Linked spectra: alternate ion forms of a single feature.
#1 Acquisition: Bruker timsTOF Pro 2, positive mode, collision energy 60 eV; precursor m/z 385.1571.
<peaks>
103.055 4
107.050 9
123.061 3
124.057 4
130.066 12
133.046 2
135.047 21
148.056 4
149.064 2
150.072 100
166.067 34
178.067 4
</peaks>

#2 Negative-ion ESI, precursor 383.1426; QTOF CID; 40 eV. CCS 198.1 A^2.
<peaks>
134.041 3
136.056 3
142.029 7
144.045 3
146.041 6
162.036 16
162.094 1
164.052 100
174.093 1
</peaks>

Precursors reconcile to 384.1498 from 385.1571 as [M+H]+; 384.1499 from 383.1426 as [M-H]-.
formula	C21H21FN2O4
fragments	from the [M-H]- precursor, 164.052 C9H7FNO-, 162.036 C9H5FNO-, 146.041 C9H5FN-, 144.045 C9H6NO-, 142.029 C9H4NO-
name	4-{[3-(6-fluoro-2-oxo-1,2,3,4-tetrahydroquinolin-1-yl)-N-methylpropanamido]methyl}benzoic acid
smiles	CN(Cc1ccc(C(=O)O)cc1)C(=O)CCN1C(=O)CCc2cc(F)ccc21
